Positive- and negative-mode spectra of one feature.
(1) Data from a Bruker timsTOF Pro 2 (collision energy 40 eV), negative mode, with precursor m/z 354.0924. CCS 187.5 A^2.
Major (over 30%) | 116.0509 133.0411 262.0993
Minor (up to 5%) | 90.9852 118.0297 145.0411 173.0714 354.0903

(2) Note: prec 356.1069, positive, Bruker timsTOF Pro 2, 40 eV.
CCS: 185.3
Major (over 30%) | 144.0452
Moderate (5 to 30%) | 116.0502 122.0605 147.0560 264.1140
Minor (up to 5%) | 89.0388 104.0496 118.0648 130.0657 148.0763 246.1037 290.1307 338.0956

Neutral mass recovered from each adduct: 355.0997 from 354.0924 as [M-H]-, 355.0996 from 356.1069 as [M+H]+.
FORMULA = C18H17N3O3S
FRAGMENTS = from the [M+H]+ precursor, 264.1140 C16H14N3O+, 147.0560 C8H7N2O+, 144.0452 C9H6NO+, 122.0605 C7H8NO+, 116.0502 C8H6N+
NAME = 4-cyano-N-[3-(1,1-dioxo-1lambda6,2-thiazolidin-2-yl)phenyl]-2-methylbenzamide
SMILES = C(=O)(Nc1cccc(N2CCCS2(=O)=O)c1)c1ccc(C#N)cc1C
